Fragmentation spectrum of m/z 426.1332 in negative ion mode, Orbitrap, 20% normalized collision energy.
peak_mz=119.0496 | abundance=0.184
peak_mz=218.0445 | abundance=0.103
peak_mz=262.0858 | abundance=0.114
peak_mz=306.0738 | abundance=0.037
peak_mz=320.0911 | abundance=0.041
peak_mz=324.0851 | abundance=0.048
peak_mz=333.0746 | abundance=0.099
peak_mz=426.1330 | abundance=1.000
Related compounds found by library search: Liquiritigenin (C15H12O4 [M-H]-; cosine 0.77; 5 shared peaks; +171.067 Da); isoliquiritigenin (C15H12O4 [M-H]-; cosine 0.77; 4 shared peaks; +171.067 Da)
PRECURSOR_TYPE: [M-H]-
Possible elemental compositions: C11H19F6N7O4 (+0.5 ppm), C19H24ClF2N5S (-1.0 ppm), C26H21NO5 (-3.5 ppm), C14H27ClN5O6P (+4.0 ppm); 94 CHNOPSFCl formulas within 5 ppm
Top-ranked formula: C26H21NO5
MS2 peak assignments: 333.0746 C20H13O5-, 320.0911 C19H14NO4-, 262.0858 C17H12NO2-, 119.0496 C8H7O-
Groups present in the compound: amide, ketone, phenol, benzene ring
Proposed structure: O=C(C=Cc1ccc(O)cc1)C(C(=O)C=Cc1ccc(O)cc1)C(=O)Nc1ccccc1
What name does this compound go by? CMC2.24
